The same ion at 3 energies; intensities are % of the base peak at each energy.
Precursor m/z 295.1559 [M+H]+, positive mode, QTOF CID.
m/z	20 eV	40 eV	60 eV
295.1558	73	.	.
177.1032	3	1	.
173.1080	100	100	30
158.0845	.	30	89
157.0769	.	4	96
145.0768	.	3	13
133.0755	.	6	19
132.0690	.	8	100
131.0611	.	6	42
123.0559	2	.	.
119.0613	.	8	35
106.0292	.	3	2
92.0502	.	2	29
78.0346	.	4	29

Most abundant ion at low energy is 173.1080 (C11H13N2+); at high energy it is 132.0690 (C8H8N2+).
fragments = 173.1080 C11H13N2+; 158.0845 C10H10N2+; 157.0769 C10H9N2+; 145.0768 C9H9N2+; 132.0690 C8H8N2+; 131.0611 C8H7N2+; 119.0613 C7H7N2+; 78.0346 C5H4N+
formula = C17H18N4O
name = N-[(1S)-1-(1H-1,3-benzodiazol-2-yl)-2-methylpropyl]pyridine-2-carboxamide
smiles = CC(C)C(NC(=O)c1ccccn1)c1nc2ccccc2[nH]1
